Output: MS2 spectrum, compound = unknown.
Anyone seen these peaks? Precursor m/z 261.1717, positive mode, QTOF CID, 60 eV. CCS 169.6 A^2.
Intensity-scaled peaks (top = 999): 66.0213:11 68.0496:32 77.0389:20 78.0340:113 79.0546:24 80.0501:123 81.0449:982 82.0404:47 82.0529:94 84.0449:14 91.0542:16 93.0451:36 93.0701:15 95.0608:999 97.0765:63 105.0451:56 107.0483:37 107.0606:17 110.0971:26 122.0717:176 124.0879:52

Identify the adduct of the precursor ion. [M+H]+
Monoisotopic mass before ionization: 260.1637
Peak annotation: 122.0717 C6H8N3+; 105.0451 C6H5N2+; 95.0608 C5H7N2+; 80.0501 C5H6N+; 78.0340 C5H4N+
Fragment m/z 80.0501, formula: C5H6N+
Neutral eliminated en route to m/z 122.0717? C8H13NO
MolecularFormula: C14H20N4O
Number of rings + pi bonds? 7
Functional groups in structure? amide; aniline nitrogen; pyrrolidine; pyrimidine
Structure, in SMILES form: N(C)c1nc(C)cc(C(=O)N2CC3CCCC3C2)n1
